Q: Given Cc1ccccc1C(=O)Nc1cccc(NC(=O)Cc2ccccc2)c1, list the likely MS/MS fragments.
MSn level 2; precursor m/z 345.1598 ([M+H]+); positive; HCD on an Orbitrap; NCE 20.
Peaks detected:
Big peaks, > 30 %: 345.160 [C22H21N2O2+] | Mid-size peaks, 5–30 %: 119.049 [C8H7O+], 227.118 [C14H15N2O+], 253.097 [C15H13N2O2+], 327.149 [C22H19N2O+]
